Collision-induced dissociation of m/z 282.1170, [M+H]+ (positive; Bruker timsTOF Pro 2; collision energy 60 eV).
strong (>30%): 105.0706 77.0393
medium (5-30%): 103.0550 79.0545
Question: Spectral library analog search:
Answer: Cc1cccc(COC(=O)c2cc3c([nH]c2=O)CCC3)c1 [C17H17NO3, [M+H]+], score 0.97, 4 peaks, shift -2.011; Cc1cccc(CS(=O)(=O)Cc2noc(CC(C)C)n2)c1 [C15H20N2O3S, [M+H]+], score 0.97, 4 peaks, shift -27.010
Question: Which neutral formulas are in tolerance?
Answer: C11H20FNO4S (+0.1 ppm), C7H19N7OS2 (+1.7 ppm), C14H19NO3S (+4.1 ppm); 21 CHNOPSFCl formulas within 10 ppm
Question: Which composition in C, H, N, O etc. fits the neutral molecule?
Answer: C14H19NO3S
Question: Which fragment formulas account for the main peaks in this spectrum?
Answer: 105.0706 C8H9+; 103.0550 C8H7+; 77.0393 C6H5+
Question: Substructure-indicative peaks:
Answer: 77.0393 = phenyl
Question: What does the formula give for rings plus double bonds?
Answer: 6
Question: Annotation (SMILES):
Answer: Cc1ccccc1CC(=O)N(C)C1CCS(=O)(=O)C1
